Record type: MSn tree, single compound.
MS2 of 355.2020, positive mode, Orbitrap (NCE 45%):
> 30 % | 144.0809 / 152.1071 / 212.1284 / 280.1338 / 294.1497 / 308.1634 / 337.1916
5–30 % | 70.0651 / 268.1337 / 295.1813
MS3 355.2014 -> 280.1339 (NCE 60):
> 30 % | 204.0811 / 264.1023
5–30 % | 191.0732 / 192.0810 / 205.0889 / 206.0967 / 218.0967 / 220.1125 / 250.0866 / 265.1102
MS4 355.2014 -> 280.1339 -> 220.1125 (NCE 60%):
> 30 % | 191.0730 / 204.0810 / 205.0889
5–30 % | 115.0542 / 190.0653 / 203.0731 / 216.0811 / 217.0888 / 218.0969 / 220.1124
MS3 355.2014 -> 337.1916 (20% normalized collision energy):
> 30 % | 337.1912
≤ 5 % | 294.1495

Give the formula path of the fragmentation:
C21H27N2O3+ -(C3H9NO)-> C18H18NO2+ -(C2H4O2)-> C16H14N+
C21H27N2O3+ -(H2O)-> C21H25N2O2+
1. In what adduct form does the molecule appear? [M+H]+
2. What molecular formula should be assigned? C21H26N2O3
3. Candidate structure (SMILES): CCC12CCCN3CCc4c(n(c5ccccc45)C(O)(C(=O)OC)C1)C32
4. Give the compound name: vincamine
5. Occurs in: Vinca minor, Vinca major, Vinca erecta and 5 more
